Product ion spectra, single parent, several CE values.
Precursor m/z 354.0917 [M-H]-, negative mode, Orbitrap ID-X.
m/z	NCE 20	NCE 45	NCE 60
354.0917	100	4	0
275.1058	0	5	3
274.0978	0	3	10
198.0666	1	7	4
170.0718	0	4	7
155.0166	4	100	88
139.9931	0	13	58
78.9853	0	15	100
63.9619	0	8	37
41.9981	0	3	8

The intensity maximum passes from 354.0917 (C18H16N3O3S-) at low energy to 78.9853 (CH3O2S-) at high energy.
1. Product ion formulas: 274.0978 C17H12N3O-; 155.0166 C7H7O2S-; 78.9853 CH3O2S-; 63.9619 O2S-
2. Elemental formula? C18H17N3O3S
3. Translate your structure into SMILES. c1cc(C(=O)Nc2cccc(-c3nccn3C)c2)ccc1S(C)(=O)=O
